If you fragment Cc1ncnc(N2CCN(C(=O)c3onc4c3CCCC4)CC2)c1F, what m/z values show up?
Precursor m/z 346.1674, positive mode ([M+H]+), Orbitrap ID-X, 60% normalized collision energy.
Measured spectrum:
peak 67.0541 33, peak 79.0541 9, peak 80.0129 7 [C4H2NO+], peak 94.0649 20 [C6H8N+], peak 122.0598 13 [C7H8NO+], peak 127.0664 34, peak 128.0617 11 [C5H7FN3+], peak 134.0711 7 [C7H8N3+], peak 141.0695 13, peak 150.0547 13 [C8H8NO2+], peak 154.0772 100 [C7H9FN3+], peak 163.1228 6 [C10H15N2+], peak 165.1021 7 [C9H13N2O+], peak 168.0930 15 [C8H11FN3+], peak 180.0930 16 [C9H11FN3+], peak 181.0882 11 [C8H10FN4+], peak 191.1176 15 [C11H15N2O+], peak 195.1038 17 [C9H12FN4+], peak 197.1195 17 [C9H14FN4+], peak 219.1127 9 [C12H15N2O2+]
